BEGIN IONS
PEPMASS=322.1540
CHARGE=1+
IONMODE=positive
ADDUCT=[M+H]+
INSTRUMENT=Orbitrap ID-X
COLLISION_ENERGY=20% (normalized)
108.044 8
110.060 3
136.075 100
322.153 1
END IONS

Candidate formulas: C14H20ClN7 (-0.5 ppm), C11H20F5N3O2 (-2.6 ppm), C19H19N3O2 (-3.1 ppm); 17 CHNOPSFCl formulas within 5 ppm. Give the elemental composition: C19H19N3O2. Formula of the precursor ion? C19H20N3O2+. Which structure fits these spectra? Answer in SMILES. CCOc1ncccc1CN(C)C(=O)c1ccc2ccccc2n1. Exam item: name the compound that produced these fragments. N-[(2-ETHOXYPYRIDIN-3-YL)METHYL]-N-METHYLQUINOLINE-2-CARBOXAMIDE.
